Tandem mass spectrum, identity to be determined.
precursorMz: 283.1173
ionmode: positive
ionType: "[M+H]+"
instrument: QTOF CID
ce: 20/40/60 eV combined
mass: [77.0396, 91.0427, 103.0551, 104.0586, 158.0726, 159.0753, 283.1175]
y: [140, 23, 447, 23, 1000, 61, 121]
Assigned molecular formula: C13H13F3N4. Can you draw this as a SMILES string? FC(F)(F)C1CN(Cc2cnn(-c3ccccc3)n2)C1.
